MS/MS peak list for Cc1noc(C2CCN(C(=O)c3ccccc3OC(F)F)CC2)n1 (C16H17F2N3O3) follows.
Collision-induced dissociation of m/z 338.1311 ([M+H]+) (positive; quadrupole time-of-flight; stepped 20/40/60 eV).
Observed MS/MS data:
171.026 1.00 (C8H5F2O2+); 318.126 0.93 (C16H17FN3O3+); 198.104 0.68; 95.030 0.62; 123.025 0.58; 338.132 0.20 (C16H18F2N3O3+); 87.036 0.11; 75.023 0.09 (C6H3+)
Collision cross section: 175.0
